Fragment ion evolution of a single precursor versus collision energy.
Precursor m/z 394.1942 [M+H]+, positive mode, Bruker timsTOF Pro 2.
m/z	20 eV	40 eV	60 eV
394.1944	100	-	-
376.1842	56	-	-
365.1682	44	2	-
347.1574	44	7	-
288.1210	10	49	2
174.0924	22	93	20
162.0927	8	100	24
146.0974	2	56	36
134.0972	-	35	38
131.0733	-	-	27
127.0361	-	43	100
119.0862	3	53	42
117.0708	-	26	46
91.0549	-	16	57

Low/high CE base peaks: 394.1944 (C20H26F2N3O3+) / 127.0361 (C7H5F2+).
{"fragments": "376.1842 C20H24F2N3O2+; 365.1682 C19H23F2N2O3+; 347.1574 C19H21F2N2O2+; 288.1210 C17H16F2NO+; 131.0733 C9H9N+; 127.0361 C7H5F2+", "formula": "C20H25F2N3O3", "smiles": "CC(=O)NCC12CC(C(=O)NCc3cccc(F)c3F)(C1)C1(CCNCC1)O2"}
